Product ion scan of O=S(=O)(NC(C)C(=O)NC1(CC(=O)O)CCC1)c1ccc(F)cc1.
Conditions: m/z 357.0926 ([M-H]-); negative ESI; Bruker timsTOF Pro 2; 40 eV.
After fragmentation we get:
intense: 158.9924 [C6H4FO2S-],174.0028 [C6H5FNO2S-],245.0406 [C9H10FN2O3S-],95.0307 [C6H4F-]. moderate: 200.0184 [C8H7FNO2S-]. faint: 110.0408,181.0774,202.0342 [C8H9FNO2S-].
Ion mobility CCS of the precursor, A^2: 172.4
